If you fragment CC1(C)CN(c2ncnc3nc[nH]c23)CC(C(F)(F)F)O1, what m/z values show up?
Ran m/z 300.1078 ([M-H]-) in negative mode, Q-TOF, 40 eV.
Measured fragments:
133.040;32
144.032;24
146.048;44
147.055;32
172.063;22
173.035;38
175.050;52
187.086;25
188.095;40
202.110;57
230.106;100
282.099;19
Collision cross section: 163.4
